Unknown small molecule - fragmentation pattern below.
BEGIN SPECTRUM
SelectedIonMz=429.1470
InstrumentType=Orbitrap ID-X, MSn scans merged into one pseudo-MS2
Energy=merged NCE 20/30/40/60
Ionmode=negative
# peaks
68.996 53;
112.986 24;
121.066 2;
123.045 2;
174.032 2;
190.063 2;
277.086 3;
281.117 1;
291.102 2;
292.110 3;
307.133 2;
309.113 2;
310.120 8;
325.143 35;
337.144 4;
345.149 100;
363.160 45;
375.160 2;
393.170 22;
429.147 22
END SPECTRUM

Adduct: [M+Cl]-
Formula: C21H27FO6
Groups: ketone, alcohol, steroid-type tetracycle
Smiles: CC12C=CC(=O)C=C1CCC1C3CC(O)C(O)(C(=O)CO)C3(C)CC(O)C12F
Name: triamcinolone
